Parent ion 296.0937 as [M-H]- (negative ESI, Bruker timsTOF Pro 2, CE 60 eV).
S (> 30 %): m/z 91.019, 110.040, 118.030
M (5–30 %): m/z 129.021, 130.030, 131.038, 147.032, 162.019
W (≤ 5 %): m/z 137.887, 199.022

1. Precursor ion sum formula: C14H15FNO5-
2. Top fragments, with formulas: 162.019 C8H4NO3-; 147.032 C8H5NO2-; 131.038 C8H5NO-; 130.030 C8H4NO-; 118.030 C7H4NO-; 110.040 C6H5FN-; 91.019 C6H3O-
3. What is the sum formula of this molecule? C14H16FNO5
4. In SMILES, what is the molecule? O=C(COC1CCOCC1)Nc1ccc(C(=O)O)cc1F
